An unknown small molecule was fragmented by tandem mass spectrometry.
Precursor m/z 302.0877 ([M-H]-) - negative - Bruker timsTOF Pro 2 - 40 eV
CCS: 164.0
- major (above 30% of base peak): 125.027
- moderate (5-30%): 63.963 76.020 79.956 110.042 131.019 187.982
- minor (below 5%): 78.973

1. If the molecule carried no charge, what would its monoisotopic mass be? 303.0941
2. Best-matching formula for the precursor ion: C13H17FNO4S-
3. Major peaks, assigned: 110.042 C6H5FN-; 79.956 O3S-; 63.963 O2S-
4. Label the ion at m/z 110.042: C6H5FN-
5. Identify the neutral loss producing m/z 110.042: C7H12O4S
6. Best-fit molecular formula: C13H18FNO4S
7. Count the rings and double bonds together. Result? 5
8. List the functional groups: methoxy; aniline nitrogen; sulfonamide; benzene ring; aryl fluoride
9. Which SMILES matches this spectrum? COc1cc(F)ccc1NS(=O)(=O)CC1(OC)CCC1
